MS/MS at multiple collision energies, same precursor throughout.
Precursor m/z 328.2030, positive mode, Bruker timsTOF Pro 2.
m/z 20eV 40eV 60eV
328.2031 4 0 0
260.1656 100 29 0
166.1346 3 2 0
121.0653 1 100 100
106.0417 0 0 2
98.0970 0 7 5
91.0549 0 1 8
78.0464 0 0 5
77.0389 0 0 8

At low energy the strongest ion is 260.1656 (C16H22NO2+), but at high energy 121.0653 (C8H9O+) outgrows it.
Q: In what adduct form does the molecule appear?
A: [M+H]+
Q: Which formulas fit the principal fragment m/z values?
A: 260.1656 C16H22NO2+; 121.0653 C8H9O+
Q: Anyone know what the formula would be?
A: C19H25N3O2
Q: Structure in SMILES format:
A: COc1ccc(CCC(=O)N2CCCCC2Cn2cccn2)cc1
Q: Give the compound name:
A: 3-(4-methoxyphenyl)-1-{2-[(1H-pyrazol-1-yl)methyl]piperidin-1-yl}propan-1-one
